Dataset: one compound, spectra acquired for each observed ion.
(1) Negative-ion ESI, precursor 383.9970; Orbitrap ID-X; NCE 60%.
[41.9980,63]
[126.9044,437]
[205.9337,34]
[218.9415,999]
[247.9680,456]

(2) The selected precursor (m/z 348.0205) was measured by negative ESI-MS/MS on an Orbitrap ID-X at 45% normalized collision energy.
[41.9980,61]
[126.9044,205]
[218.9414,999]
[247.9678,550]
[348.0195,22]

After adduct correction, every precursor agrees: 349.0276 from 383.9970 as [M+Cl]-, 349.0278 from 348.0205 as [M-H]-.
Q: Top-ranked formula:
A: C11H16IN3O2
Q: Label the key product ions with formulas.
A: from the [M+Cl]- precursor, 247.9680 C6H7IN3-, 218.9415 C5H4IN2-, 205.9337 C4H3IN2-, 126.9044 I-, 41.9980 CNO-
Q: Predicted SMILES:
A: CC(C)(C)OC(=O)N1CCc2nc(I)[nH]c2C1
